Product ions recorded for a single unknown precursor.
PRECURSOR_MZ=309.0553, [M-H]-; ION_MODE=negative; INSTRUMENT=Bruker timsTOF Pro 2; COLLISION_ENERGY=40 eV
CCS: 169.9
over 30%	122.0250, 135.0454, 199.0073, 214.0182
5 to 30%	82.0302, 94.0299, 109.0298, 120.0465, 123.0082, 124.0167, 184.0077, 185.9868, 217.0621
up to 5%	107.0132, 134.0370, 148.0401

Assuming [M-H]-, subtracting the adduct gives 309.0553 + 1.0073 = 310.0626 Da for the neutral.
Taking C13H14N2O5S from the 78 candidates at 10 ppm (+0.8 ppm error, RDBE 8).
Identify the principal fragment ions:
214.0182 C8H8NO4S-, loss of C5H5NO
199.0073 C8H7O4S-, loss of C5H6N2O
135.0454 C8H7O2-, loss of C5H6N2O3S
109.0298 C6H5O2-, loss of C7H8N2O3S
82.0302 C4H4NO-, loss of C9H9NO4S
Compound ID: N-[(4-methyl-1,3-oxazol-5-yl)methyl]-2,3-dihydro-1,4-benzodioxine-6-sulfonamide; molecular formula C13H14N2O5S; SMILES Cc1ncoc1CNS(=O)(=O)c1ccc2c(c1)OCCO2
